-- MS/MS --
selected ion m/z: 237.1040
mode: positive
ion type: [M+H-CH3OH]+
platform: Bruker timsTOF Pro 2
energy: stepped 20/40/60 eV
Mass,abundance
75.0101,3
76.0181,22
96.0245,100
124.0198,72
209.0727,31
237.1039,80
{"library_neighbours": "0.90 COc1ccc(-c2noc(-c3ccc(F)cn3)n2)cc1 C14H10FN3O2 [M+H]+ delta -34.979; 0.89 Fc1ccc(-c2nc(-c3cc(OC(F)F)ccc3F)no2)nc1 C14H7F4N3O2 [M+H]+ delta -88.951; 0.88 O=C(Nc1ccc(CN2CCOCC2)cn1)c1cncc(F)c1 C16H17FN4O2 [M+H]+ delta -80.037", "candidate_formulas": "C14H21O3P (+0.4 ppm), C13H17FN2O3 (+2.3 ppm), C8H18ClFN6O (+5.5 ppm), C16H16N2O2 (+6.6 ppm), C13H17F5 (-7.8 ppm); 20 CHNOPSFCl formulas within 10 ppm", "formula": "C13H17FN2O3", "smiles": "O(C)CCC1COCCN1C(=O)c1cncc(F)c1"}
